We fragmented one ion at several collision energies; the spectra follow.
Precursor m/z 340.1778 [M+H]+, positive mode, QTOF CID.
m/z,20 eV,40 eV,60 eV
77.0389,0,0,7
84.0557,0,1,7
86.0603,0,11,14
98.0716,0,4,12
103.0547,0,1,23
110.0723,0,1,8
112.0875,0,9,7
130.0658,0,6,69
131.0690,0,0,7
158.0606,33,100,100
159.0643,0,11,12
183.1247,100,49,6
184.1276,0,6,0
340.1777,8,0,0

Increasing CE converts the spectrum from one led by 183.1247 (C8H15N4O+) to one led by 158.0606 (C10H8NO+).
Q: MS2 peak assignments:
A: 183.1247 C8H15N4O+, 158.0606 C10H8NO+, 130.0658 C9H8N+, 98.0716 C4H8N3+, 86.0603 C4H8NO+
Q: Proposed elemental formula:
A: C18H21N5O2
Q: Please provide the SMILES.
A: c1(C2CN(C(=O)c3c(C)[nH]c4ccccc34)CCO2)nncn1CC
